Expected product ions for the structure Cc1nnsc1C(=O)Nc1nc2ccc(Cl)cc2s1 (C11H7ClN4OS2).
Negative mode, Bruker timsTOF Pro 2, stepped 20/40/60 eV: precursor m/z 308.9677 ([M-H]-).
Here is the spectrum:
strong (>30%): 220.9945 308.9684 [C11H6ClN4OS2-]
medium (5-30%): 70.9969 131.9918 [C7H2NS-] 167.9682 [C7H3ClNS-] 181.9711 [C7H3ClN2S-] 280.9615
